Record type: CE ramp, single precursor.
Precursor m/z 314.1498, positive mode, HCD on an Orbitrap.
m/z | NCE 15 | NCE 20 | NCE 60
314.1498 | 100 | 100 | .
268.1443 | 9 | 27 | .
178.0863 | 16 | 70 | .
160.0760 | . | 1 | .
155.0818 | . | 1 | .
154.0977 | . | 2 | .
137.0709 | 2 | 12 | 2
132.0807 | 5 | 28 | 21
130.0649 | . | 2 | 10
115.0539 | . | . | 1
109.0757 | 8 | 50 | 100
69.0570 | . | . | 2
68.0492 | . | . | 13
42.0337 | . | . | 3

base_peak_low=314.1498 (C17H20N3O3+); base_peak_high=109.0757 (C6H9N2+)
adduct	[M+H]+
fragments	268.1443 C16H18N3O+, 178.0863 C10H12NO2+, 137.0709 C7H9N2O+, 132.0807 C9H10N+, 109.0757 C6H9N2+, 68.0492 C4H6N+
formula	C17H19N3O3
smiles	Cc1n[nH]c(C)c1CC(=O)N1Cc2ccccc2C(C(=O)O)C1
